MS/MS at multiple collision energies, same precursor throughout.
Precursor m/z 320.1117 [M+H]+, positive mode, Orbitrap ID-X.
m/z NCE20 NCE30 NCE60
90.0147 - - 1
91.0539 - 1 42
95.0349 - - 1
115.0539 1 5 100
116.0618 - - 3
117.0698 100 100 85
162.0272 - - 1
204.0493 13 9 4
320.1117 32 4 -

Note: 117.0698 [C9H9+] is the top peak at low CE, replaced by 115.0539 [C9H7+] once the energy is high.
fragments: 204.0493 C6H5F3N5+; 117.0698 C9H9+; 115.0539 C9H7+; 91.0539 C7H7+
formula: C15H12F3N5
smiles: FC(F)(F)c1cc(NCC2Cc3ccccc32)n2ncnc2n1
